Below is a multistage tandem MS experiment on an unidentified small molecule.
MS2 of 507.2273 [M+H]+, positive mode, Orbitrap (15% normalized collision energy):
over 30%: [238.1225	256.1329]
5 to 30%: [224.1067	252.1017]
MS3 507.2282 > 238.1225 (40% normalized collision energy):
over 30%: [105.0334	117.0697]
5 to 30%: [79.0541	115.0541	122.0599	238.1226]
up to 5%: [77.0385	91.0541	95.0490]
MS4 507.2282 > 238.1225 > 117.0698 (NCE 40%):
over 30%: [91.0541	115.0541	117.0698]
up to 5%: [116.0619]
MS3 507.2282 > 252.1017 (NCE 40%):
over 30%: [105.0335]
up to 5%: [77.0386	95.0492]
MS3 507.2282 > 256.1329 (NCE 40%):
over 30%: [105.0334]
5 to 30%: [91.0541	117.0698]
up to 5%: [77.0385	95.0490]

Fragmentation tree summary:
C32H31N2O4+ -(C16H15NO3)-> C16H16NO+ -(C7H7NO)-> C9H9+
C32H31N2O4+ -(C16H17NO2)-> C16H14NO2+
C32H31N2O4+ -(C16H13NO2)-> C16H18NO2+
- Neutral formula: C32H30N2O4
- Structural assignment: c1ccc(CC(COC(=O)C(Cc2ccccc2)NC(=O)c2ccccc2)NC(=O)c2ccccc2)cc1
- What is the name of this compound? Asperphenamate
- Known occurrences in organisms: Penicillium spathulatum, Begonia nantoensis, among others
